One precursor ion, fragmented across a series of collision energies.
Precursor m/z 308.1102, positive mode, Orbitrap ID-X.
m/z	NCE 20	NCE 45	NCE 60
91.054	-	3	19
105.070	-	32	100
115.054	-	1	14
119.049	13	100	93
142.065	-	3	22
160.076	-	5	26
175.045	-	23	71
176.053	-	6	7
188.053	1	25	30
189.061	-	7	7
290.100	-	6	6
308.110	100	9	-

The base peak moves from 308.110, C19H18NOS+, at the lowest energy to 105.070, C8H9+, at the highest.
{"adduct": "[M+H]+", "formula": "C19H17NOS", "smiles": "Cc1ccc(C(=O)CSc2cc(C)c3ccccc3n2)cc1"}
